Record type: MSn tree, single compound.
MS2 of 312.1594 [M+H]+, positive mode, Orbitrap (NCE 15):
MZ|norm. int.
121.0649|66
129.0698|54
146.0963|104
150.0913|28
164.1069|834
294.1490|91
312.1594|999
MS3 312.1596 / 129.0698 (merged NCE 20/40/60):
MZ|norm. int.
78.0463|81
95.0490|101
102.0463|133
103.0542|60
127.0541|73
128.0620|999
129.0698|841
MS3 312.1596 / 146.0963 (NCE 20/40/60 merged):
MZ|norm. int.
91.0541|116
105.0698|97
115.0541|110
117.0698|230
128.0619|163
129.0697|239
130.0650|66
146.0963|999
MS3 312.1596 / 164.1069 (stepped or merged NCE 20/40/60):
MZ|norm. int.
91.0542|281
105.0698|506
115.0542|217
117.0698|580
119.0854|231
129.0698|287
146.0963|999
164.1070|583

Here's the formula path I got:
C19H22NO3+, minus C9H13NO3 gives C10H9+
C19H22NO3+, minus C9H10O3 gives C10H12N+
C19H22NO3+, minus C9H8O2 gives C10H14NO+
- Give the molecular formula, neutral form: C19H21NO3
- Enter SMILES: COc1ccc(CC(=O)NCC2Cc3ccccc3CO2)cc1
